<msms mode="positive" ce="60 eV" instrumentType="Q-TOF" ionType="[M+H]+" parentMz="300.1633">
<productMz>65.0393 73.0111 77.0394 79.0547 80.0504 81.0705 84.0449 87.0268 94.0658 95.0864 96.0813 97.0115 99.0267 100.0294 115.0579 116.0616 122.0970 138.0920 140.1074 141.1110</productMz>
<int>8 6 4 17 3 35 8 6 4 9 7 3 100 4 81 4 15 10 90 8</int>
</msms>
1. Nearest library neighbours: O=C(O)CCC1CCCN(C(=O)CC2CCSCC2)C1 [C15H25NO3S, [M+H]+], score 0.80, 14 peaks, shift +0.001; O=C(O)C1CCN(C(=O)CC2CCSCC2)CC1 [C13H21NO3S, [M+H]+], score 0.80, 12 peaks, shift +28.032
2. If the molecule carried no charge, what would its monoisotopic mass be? 299.1555
3. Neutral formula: C15H25NO3S
4. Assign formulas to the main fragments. 140.1074 C8H14NO+, 115.0579 C6H11S+, 99.0267 C5H7S+
5. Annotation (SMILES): O=C(O)CCC1CCCCN1C(=O)CC1CCSCC1
